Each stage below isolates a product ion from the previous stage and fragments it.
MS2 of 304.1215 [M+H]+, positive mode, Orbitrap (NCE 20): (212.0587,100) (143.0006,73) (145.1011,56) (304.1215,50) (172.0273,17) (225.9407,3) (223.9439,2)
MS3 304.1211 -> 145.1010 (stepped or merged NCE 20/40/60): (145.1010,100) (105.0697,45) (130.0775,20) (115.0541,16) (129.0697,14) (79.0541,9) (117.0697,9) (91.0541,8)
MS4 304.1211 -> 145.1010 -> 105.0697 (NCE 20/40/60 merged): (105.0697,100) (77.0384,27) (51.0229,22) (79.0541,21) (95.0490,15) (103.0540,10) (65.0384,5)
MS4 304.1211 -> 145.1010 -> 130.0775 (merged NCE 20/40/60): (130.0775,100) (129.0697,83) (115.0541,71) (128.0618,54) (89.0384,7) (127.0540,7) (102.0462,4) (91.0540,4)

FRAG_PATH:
C16H19ClN3O+ -(C5H6ClN3O)-> C11H13+ -(C3H4)-> C8H9+
C16H19ClN3O+ -(C5H6ClN3O)-> C11H13+ -(CH3)-> C10H10+
Formula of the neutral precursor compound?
C16H18ClN3O
Report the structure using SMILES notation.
Cc1ccccc1C1CCCN1C(=O)c1c(Cl)cnn1C
Compound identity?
4-CHLORO-1-METHYL-5-[2-(2-METHYLPHENYL)PYRROLIDINE-1-CARBONYL]-1H-PYRAZOLE
